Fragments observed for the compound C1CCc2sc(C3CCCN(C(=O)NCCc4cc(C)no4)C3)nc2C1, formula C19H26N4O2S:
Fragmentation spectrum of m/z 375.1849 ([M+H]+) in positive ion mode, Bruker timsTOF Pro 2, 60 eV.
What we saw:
<peaks>
152.0534 [100] C8H10NS+,
166.0693 [26] C9H12NS+,
177.0614 [15] C10H11NS+,
178.0689 [43] C10H12NS+,
179.0767 [33] C10H13NS+,
190.0692 [15] C11H12NS+,
192.0847 [32] C11H14NS+,
193.0921 [24] C11H15NS+,
194.1001 [24] C11H16NS+,
204.0848 [30] C12H14NS+,
206.1003 [36] C12H16NS+,
249.1063 [52] C13H17N2OS+
</peaks>
CCS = 178.5
